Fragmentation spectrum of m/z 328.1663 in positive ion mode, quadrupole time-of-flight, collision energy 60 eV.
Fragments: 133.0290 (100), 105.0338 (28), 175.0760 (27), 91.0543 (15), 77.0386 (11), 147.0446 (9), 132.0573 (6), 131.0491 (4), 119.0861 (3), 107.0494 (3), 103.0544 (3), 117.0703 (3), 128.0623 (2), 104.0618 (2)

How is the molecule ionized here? [M+H]+
What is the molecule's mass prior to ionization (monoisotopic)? 327.1583
PRECURSOR_FORMULA: C18H22N3O3+
What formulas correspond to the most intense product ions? 175.0760 C11H11O2+; 133.0290 C8H5O2+; 105.0338 C7H5O+
Formula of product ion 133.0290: C8H5O2+
How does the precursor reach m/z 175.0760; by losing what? C7H11N3O
What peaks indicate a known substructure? 105.0338 = benzoyl; 77.0386 = phenyl
Give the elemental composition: C18H21N3O3
Sum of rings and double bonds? 10
Predicted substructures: amide; alcohol; benzene ring; pyrazole
Which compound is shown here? N-[(1S,2R,3R)-3-hydroxy-2-(1H-pyrazol-1-yl)cyclobutyl]-3,3-dimethyl-2,3-dihydro-1-benzofuran-7-carboxamide
Annotation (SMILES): CC1(C)COc2c(C(=O)NC3CC(O)C3n3cccn3)cccc21
